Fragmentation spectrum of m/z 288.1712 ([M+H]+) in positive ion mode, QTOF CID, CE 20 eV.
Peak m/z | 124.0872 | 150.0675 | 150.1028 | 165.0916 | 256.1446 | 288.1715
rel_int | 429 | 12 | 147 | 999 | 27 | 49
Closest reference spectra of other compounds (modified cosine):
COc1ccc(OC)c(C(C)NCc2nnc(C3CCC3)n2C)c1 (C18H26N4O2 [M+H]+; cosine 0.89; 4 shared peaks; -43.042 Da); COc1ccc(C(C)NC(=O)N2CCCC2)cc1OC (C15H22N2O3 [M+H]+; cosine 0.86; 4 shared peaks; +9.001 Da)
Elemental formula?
C16H21N3O2
Output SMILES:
COc1ccc(C(C)Nc2nc(C)cc(C)n2)cc1OC
